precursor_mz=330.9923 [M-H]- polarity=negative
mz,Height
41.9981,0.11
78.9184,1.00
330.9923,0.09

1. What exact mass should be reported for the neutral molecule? 332.0008
2. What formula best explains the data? C11H13BrN2O5
3. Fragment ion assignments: 78.9184 Br-; 41.9981 CNO-
4. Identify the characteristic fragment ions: 78.9184 = bromide; 41.9981 = cyanate
5. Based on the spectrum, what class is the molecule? Pyrimidine 2-deoxyribonucleosides
6. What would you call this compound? Brivudine
7. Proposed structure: O=c1[nH]c(=O)n(C2CC(O)C(CO)O2)cc1C=CBr
8. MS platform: Orbitrap ID-X
9. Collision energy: NCE 15/20/60 merged
